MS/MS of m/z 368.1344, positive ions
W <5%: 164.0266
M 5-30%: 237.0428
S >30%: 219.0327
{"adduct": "[M+H]+", "formula": "C18H20ClF2N3O", "fragments": "219.0327 C11H8ClN2O+", "groups": "amide; benzene ring; imidazole; aryl chloride", "smiles": "Cc1[nH]c(-c2cccc(Cl)c2)nc1C(=O)N(C)C1CCC(F)(F)CC1", "instrument": "Bruker timsTOF Pro 2", "collision_energy": "40 eV", "ccs": "194.8"}
